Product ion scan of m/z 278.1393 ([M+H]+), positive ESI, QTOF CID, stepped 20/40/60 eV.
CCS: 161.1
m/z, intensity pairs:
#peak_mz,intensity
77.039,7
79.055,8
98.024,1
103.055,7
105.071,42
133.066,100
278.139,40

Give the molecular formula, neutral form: C15H19NO4
Annotation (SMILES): Cc1cccc(C)c1C(=O)N1CCC(O)(C(=O)O)CC1
